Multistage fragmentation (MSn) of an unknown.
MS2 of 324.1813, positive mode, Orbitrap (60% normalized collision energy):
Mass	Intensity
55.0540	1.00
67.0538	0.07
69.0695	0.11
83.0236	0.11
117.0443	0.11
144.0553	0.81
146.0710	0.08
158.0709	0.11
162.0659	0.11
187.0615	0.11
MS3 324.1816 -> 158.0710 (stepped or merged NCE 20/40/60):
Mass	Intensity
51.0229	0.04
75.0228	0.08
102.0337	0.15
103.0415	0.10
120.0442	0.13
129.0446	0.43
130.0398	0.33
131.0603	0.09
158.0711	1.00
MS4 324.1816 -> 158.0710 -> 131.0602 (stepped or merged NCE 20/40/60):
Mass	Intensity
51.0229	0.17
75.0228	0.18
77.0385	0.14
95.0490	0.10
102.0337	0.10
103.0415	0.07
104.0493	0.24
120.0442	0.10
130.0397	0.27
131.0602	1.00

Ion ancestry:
C18H22N5O+ -(C9H14N2O)-> C9H8N3+ -(CHN)-> C8H7N2+
Which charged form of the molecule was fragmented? [M+H]+. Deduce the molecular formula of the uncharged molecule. C18H21N5O. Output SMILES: Cc1nnc(-c2nnc(NCC3CCCCC3)c3ccccc23)o1. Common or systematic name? N-(CYCLOHEXYLMETHYL)-4-(5-METHYL-1,3,4-OXADIAZOL-2-YL)PHTHALAZIN-1-AMINE.
